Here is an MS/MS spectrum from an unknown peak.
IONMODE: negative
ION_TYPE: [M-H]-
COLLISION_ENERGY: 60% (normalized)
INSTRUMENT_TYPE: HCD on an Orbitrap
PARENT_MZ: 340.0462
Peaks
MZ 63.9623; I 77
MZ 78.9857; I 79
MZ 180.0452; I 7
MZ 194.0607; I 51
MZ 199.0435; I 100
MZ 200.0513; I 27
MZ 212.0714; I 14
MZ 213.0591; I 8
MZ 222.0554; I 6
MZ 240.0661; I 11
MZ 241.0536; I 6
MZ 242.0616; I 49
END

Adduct [M-H]- -> M = 340.0462 + 1.0073 = 341.0535 Da
formula_candidates=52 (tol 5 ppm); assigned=C15H13F2NO4S; error=+0.4 ppm; rdbe=9
Peak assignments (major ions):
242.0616 C14H9FNO2-, loss of CH3FO2S
213.0591 C13H8FNO-, loss of C2H4FO3S
200.0513 C12H7FNO-, loss of C3H5FO3S
78.9857 CH3O2S-, loss of C14H9F2NO2
63.9623 O2S-, loss of C15H12F2NO2
Cleavage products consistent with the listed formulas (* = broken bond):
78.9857 *S(C)(=O)=O
What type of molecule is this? Diphenylethers
Verdict: CC(=O)c1ccc(NS(C)(=O)=O)c(Oc2ccc(F)cc2F)c1 (formula C15H13F2NO4S).
